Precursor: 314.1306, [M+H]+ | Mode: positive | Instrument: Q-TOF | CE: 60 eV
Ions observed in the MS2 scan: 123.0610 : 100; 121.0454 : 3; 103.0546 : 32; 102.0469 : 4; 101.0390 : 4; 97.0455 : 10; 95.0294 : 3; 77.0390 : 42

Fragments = 123.0610 C8H8F+, 103.0546 C8H7+, 101.0390 C8H5+, 97.0455 C6H6F+, 77.0390 C6H5+
Formula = C17H16FN3O2
Groups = methoxy; benzene ring; aryl fluoride
Smiles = Cc1cc(CNc2nnc(-c3ccc(OC)cc3)o2)ccc1F
Name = N-[(4-fluoro-3-methylphenyl)methyl]-5-(4-methoxyphenyl)-1,3,4-oxadiazol-2-amine
